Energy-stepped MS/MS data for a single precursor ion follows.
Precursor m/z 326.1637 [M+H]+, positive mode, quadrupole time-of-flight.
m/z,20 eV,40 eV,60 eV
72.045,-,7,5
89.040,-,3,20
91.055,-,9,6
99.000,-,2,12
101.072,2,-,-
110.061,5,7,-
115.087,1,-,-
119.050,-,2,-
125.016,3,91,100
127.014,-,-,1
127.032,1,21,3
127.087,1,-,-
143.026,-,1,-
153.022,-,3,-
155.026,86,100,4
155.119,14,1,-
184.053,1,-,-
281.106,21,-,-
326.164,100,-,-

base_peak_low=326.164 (C16H25ClN3O2+); base_peak_high=125.016 (C7H6Cl+)
Top-ranked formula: C16H24ClN3O2
Enter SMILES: COc1cccc(Cl)c1CNC1CCN(C(=O)N(C)C)CC1
